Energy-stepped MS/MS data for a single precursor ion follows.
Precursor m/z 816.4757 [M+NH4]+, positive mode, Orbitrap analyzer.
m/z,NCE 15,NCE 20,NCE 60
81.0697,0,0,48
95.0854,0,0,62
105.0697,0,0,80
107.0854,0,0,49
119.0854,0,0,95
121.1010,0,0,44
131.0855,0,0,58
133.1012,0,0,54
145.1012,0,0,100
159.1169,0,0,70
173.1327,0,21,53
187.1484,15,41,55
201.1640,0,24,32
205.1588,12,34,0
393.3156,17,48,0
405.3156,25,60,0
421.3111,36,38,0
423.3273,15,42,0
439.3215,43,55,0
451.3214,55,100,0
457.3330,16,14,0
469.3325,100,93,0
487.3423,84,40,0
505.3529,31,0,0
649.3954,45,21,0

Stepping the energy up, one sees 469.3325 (C30H45O4+) lose its lead to 145.1012 (C11H13+).
Main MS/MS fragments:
649.3954 C36H57O10+, 505.3529 C30H49O6+, 487.3423 C30H47O5+, 469.3325 C30H45O4+, 457.3330 C29H45O4+, 451.3214 C30H43O3+, 439.3215 C29H43O3+, 423.3273 C29H43O2+
Suggest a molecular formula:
C41H66O15
Compound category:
Prenol lipids / Terpene glycosides
SMILES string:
CC1(CO)CCC2(C(=O)OC3OC(CO)C(O)C(O)C3O)CCC3(C)C(=CCC4C5(C)CC(O)C(OC6OCC(O)C(O)C6O)C(C)(CO)C5CCC43C)C2C1
